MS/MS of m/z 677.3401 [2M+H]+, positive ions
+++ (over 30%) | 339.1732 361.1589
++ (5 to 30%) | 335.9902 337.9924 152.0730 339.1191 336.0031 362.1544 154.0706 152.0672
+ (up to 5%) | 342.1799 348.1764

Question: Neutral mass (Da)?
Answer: 338.1664
Question: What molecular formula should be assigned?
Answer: C17H26N2O3S
Question: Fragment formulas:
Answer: 339.1732 C17H27N2O3S+; 152.0730 C5H14NO2S+
Question: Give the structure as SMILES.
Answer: CC(CCS(C)(=O)=O)NC(=O)NC(c1ccccc1)C1CCC1
Question: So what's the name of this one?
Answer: 1-[cyclobutyl(phenyl)methyl]-3-(4-methanesulfonylbutan-2-yl)urea
Question: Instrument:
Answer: Bruker timsTOF Pro 2
Question: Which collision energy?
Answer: 20 eV
Question: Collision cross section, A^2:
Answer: 248.9
